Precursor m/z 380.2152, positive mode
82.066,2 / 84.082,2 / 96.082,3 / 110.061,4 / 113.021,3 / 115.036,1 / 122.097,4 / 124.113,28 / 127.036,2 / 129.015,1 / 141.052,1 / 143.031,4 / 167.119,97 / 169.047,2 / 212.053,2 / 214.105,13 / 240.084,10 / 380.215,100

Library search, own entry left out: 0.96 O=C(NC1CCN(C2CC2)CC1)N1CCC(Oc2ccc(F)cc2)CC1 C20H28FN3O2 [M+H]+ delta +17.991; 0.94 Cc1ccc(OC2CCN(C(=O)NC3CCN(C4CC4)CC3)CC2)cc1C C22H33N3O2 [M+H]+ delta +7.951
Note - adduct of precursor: [M+H]+
Candidate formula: C20H27F2N3O2
Assign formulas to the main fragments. 240.084 C12H12F2NO2+; 214.105 C11H14F2NO+; 143.031 C7H5F2O+; 124.113 C8H14N+; 110.061 C6H8NO+; 96.082 C6H10N+
Characteristic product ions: 84.082 = tetrahydropyridinium (piperidine type)
IHD? 8
Structure, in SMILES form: O=C(NC1CCN(C2CC2)CC1)N1CCC(Oc2ccc(F)cc2F)CC1
Instrument: Bruker timsTOF Pro 2
Energy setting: 20/40/60 eV combined
Collision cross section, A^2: 194.2
